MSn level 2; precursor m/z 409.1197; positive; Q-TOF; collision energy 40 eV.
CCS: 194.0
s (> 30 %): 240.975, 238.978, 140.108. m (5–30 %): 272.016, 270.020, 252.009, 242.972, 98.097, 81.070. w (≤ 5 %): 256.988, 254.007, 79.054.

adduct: [M+H]+
formula: C19H22Cl2N4O2
rdbe: 10
groups: amide, benzene ring, imidazole, aryl chloride
smiles: CC(=O)NC1CCC(N(C)C(=O)c2cn(-c3ccc(Cl)c(Cl)c3)cn2)CC1
